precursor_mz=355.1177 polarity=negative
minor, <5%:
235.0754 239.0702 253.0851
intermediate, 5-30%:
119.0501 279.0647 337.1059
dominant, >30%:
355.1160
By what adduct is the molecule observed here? [M-H]-. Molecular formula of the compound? C20H20O6. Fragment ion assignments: 337.1059 C20H17O5-, 279.0647 C17H11O4-, 119.0501 C8H7O-. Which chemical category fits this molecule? Phenylpropanoids and polyketides > Flavonoids > Flavans. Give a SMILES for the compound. CC(C)(O)C1Oc2cc3c(cc2C1O)C(=O)CC(c1ccc(O)cc1)O3. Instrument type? Orbitrap ID-X. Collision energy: 20% (normalized).
